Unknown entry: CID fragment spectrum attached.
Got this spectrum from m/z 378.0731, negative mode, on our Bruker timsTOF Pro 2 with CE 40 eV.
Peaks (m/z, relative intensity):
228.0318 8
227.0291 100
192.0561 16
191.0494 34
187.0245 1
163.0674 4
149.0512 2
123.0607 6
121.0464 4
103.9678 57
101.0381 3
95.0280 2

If [M-H]- is correct, the neutral compound is 378.0731 + 1.0073 = 379.0804 Da.
148 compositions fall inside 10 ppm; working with C17H15F2N3O3S (+0.4 ppm; RDBE 11).
Peak-by-peak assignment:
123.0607 C8H8F-, loss of C9H6FN3O3S
121.0464 C8H6F-, loss of C9H8FN3O3S
Substructure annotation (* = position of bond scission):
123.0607 *Cc1ccc(C)c(F)c1
121.0464 *Cc1ccc(C)c(F)c1
Note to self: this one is Fc1ccc(C)c(-c2nnc(NS(=O)(=O)Cc3ccc(C)c(F)c3)o2)c1, C17H15F2N3O3S.
